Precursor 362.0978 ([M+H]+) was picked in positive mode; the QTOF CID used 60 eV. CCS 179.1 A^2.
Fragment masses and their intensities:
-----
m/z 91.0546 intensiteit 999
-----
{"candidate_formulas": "C12H20ClN7S2 (-1.4 ppm), C17H16FN3O3S (+2.4 ppm), C20H12F5N (+4.2 ppm), C14H20NO8P (-5.9 ppm); 110 CHNOPSFCl formulas within 10 ppm", "formula": "C17H16FN3O3S", "fragments": "91.0546 C7H7+", "groups": "sulfonamide; benzene ring; aryl fluoride", "smiles": "CC(NS(=O)(=O)Cc1ccccc1)c1nc(-c2ccc(F)cc2)no1", "name": "N-{1-[3-(4-fluorophenyl)-1,2,4-oxadiazol-5-yl]ethyl}-1-phenylmethanesulfonamide"}
